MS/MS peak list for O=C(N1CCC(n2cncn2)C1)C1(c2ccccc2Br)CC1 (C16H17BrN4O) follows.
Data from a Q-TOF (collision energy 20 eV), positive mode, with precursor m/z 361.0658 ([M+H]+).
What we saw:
116.062 36 C9H8+
194.981 87 C9H8Br+
222.975 100 C10H8BrO+
292.034 19 C14H15BrNO+
361.066 75 C16H18BrN4O+
CCS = 171.5
